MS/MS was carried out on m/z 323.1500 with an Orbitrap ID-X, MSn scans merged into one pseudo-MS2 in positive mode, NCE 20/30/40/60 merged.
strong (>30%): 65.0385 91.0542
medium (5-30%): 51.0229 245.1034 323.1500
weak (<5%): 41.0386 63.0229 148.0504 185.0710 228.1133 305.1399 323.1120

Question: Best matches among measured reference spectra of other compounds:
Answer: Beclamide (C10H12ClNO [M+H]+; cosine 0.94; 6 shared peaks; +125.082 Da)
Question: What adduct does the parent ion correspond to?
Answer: [M+H]+
Question: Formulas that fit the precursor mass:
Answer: C18H18N4O2 (-0.8 ppm), C10H22N6O4S (+1.2 ppm), C11H23F4N2O2P (-1.9 ppm), C13H18F4N4O (+3.3 ppm); 20 CHNOPSFCl formulas within 5 ppm
Question: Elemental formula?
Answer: C18H18N4O2
Question: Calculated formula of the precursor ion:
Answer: C18H19N4O2+
Question: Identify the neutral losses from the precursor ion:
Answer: C6H6 (benzene) to 245.1034
Question: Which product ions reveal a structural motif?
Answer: 91.0542 = benzyl/tropylium
Question: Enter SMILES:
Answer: O=C1CC(Cn2ccn3nccc3c2=O)CN1Cc1ccccc1
